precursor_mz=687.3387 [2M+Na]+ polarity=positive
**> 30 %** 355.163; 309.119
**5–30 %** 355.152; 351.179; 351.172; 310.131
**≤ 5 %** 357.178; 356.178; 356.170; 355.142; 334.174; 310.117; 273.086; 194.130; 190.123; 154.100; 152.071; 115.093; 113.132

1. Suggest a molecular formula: C18H24N2O4
2. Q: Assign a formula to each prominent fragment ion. 355.163 C18H24N2NaO4+
3. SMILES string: C(CC(C)NC(=O)c1c(C)[nH]c(C(=O)OCC)c1C)c1ccco1
4. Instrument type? Bruker timsTOF Pro 2
5. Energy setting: 60 eV
6. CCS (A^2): 259.6
